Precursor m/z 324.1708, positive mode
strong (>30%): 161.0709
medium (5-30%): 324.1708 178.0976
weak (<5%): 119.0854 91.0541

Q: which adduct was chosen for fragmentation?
[M+H]+
What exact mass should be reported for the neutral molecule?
323.1634
Which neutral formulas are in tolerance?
C10H23FN7O2P (+0.1 ppm), C19H21N3O2 (+0.5 ppm), C12H21N9S (-1.7 ppm), C14H24F3N3S (-2.4 ppm), C13H27Cl2N5 (-2.6 ppm); 14 CHNOPSFCl formulas within 5 ppm
What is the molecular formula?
C19H21N3O2
Structure, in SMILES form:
CCC(C(=O)NCc1cc(-c2ccco2)n(C)n1)c1ccccc1
Instrument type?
Orbitrap ID-X
Which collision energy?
NCE 20
